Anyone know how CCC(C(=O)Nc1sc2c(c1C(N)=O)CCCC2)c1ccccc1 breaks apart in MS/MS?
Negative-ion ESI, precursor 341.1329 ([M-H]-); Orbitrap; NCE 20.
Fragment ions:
{"mz": [152.053, 178.032, 195.059, 341.133], "h": [7, 13, 12, 100]}
